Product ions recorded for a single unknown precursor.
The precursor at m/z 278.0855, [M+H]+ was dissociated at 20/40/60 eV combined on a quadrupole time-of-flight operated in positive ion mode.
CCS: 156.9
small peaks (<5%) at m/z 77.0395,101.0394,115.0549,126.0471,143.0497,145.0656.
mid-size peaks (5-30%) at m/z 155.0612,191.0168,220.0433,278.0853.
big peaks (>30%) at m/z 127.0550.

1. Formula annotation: C14H15NO3S
2. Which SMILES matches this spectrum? O=S(=O)(c1cccc2ccccc12)N1CC(CO)C1
